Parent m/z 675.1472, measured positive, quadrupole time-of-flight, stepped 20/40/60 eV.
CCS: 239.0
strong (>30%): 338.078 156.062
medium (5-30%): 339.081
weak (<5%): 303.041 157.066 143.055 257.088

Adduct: [2M+H]+
Formula: C15H13F2N3O2S
